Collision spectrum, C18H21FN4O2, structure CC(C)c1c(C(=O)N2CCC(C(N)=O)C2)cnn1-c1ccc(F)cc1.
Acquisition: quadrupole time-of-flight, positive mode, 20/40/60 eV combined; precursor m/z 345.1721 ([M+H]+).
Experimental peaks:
STRONG (over 30%): 231.0935
MEDIUM (5 to 30%): 122.0409 187.0675 215.0622 345.1727
WEAK (up to 5%): 95.0297 98.0607 148.0567 161.0606 162.0705 189.0475 203.0981
Ion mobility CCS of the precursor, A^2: 182.5
